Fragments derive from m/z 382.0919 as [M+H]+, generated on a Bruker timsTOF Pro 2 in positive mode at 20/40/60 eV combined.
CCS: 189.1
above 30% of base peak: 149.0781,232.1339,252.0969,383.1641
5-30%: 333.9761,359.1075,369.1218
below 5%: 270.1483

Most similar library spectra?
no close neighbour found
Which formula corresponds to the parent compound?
C15H18F3NO5S
Output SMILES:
N(C(C(=O)O)c1cccc(C(F)(F)F)c1)S(=O)(=O)CC1CCCCO1
